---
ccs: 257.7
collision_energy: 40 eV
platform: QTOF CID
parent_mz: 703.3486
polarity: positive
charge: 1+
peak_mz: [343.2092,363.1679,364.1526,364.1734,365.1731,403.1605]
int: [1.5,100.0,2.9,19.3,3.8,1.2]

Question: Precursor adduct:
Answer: [2M+Na]+
Question: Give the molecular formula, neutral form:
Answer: C20H24N2O3
Question: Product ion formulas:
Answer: 363.1679 C20H24N2NaO3+
